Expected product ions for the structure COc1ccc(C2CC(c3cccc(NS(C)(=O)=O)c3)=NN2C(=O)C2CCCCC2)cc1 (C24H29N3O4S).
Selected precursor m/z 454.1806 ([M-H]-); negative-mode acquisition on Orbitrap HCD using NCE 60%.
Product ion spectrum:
strong (>30%): 76.969 [CHO2S-] 117.045 [C7H5N2-] 195.022 [C8H7N2O2S-]
medium (5-30%): 63.962 [O2S-] 126.091 [C7H12NO-] 290.028 320.105
